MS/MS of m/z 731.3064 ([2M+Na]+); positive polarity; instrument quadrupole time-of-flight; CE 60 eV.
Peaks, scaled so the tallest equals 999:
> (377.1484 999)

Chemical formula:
C20H22N2O4
